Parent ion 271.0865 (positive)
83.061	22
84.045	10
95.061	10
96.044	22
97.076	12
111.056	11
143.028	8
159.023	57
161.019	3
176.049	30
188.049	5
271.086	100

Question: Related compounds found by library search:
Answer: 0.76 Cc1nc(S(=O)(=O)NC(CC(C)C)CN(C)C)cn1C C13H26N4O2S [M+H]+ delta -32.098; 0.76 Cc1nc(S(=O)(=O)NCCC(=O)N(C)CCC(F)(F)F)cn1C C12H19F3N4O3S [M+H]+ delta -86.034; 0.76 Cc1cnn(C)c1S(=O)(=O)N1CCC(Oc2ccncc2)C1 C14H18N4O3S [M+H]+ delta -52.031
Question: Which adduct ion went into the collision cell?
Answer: [M+H]+
Question: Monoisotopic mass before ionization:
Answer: 270.0787
Question: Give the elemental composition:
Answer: C10H14N4O3S
Question: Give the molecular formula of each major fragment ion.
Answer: 176.049 C5H10N3O2S+, 159.023 C5H7N2O2S+, 83.061 C4H7N2+
Question: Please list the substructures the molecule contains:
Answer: sulfonamide; pyrazole
Question: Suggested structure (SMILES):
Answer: Cc1nn(C)cc1S(=O)(=O)NCc1ocnc1C
Question: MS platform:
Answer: Bruker timsTOF Pro 2
Question: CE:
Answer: 20/40/60 eV combined
Question: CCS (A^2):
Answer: 161.1
